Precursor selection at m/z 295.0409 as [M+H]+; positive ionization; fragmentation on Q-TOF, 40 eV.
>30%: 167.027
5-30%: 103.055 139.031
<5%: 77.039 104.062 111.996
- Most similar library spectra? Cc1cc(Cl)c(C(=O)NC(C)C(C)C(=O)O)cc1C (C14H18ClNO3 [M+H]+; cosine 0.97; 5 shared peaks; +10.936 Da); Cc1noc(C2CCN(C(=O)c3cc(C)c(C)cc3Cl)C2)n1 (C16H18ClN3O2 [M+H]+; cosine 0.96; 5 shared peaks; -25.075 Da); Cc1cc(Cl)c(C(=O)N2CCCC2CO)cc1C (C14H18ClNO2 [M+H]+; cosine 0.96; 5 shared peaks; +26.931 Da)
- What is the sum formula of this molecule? C14H12Cl2N2O
- Product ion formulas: 167.027 C9H8ClO+, 139.031 C8H8Cl+, 104.062 C8H8+, 103.055 C8H7+, 77.039 C6H5+
- Key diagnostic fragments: 77.039 = phenyl
- Structural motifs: amide; benzene ring; pyridine; aryl chloride
- Connectivity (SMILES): Cc1cc(Cl)c(C(=O)Nc2ncccc2Cl)cc1C
